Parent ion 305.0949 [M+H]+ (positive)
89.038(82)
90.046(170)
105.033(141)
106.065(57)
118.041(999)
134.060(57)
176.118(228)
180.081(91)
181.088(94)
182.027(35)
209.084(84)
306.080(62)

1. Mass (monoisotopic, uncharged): 304.0882
2. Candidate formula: C15H16N2O3S
3. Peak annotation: 118.041 C8H6O+, 105.033 C7H5O+, 90.046 C7H6+
4. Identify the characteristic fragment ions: 105.033 = benzoyl
5. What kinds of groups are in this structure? amide, sulfone, aniline nitrogen, benzene ring
6. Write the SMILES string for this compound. O=C(N)c1ccc(CNc2ccc(S(C)(=O)=O)cc2)cc1
7. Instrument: Orbitrap ID-X
8. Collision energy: NCE 45%
